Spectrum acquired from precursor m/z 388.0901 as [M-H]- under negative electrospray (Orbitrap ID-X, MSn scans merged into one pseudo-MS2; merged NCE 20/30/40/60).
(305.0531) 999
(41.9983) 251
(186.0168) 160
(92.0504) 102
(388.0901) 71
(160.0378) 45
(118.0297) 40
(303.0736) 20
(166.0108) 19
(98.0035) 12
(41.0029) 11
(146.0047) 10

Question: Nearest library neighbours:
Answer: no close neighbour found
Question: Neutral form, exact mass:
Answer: 389.0987
Question: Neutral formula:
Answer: C19H14F3N3O3
Question: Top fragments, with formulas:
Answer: 186.0168 C8H3F3NO-, 160.0378 C7H5F3N-, 118.0297 C7H4NO-, 92.0504 C6H6N-, 41.9983 CNO-
Question: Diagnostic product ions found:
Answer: 41.9983 = cyanate
Question: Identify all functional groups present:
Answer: amide, benzene ring, trifluoromethyl
Question: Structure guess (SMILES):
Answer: Cc1cc(C(=O)Nc2cccc(C(=O)Nc3cccc(C(F)(F)F)c3)c2)on1
